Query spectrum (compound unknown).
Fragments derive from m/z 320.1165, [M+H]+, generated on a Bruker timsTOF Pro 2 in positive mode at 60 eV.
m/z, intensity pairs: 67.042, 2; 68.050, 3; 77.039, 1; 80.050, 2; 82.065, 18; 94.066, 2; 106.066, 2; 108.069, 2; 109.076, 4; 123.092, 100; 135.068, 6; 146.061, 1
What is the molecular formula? C16H18ClN3O2
Please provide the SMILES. c1(Cl)cc2c(c(NC(=O)Cc3c(C)nn(C)c3C)c1)OCC2
